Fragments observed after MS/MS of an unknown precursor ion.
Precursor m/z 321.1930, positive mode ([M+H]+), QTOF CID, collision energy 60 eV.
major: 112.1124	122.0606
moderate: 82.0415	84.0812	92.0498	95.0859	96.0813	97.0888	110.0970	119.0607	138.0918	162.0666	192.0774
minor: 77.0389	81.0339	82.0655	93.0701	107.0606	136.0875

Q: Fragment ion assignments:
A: 162.0666 C8H8N3O+; 122.0606 C7H8NO+; 119.0607 C7H7N2+; 112.1124 C7H14N+; 97.0888 C6H11N+
Q: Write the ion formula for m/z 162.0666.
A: C8H8N3O+
Q: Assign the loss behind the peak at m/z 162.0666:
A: C8H17NO2
Q: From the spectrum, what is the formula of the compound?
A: C16H24N4O3
Q: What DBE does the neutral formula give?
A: 7
Q: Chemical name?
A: 2-(2-hydroxypropan-2-yl)-N-({5H,7H,8H-pyrano[4,3-d]pyrimidin-2-yl}methyl)pyrrolidine-1-carboxamide
Q: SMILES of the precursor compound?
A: CC(C)(O)C1CCCN1C(=O)NCc1ncc2c(n1)CCOC2
